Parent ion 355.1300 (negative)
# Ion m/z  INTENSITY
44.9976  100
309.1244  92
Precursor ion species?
[M+HCOO]-
Neutral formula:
C18H18N2O3
SMILES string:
O=C(Nc1ccc2c(c1)CN(C(=O)c1ccco1)CC2)C1CC1
Instrument:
Orbitrap ID-X
CE:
NCE 15%
